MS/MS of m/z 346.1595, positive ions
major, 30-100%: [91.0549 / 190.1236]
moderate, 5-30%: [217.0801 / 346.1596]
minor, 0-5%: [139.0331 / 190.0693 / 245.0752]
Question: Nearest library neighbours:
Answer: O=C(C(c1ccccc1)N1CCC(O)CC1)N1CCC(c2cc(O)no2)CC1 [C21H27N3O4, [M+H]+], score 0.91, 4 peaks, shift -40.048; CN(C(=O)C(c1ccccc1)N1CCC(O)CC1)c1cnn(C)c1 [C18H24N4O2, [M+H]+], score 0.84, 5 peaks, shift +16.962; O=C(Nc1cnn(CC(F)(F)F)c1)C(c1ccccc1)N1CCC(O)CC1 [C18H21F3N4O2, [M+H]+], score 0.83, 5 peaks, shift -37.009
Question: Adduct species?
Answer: [M+H]+
Question: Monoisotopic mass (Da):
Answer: 345.1511
Question: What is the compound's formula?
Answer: C18H23N3O2S
Question: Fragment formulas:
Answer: 217.0801 C12H13N2S+, 190.1236 C12H16NO+, 91.0549 C7H7+
Question: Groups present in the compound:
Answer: amide, alcohol, tertiary amine, benzene ring, piperidine, thiazole
Question: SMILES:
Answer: CCc1cnc(NC(=O)C(c2ccccc2)N2CCC(O)CC2)s1
Question: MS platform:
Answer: Bruker timsTOF Pro 2
Question: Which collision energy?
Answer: 20/40/60 eV combined
Question: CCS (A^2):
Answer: 187.5
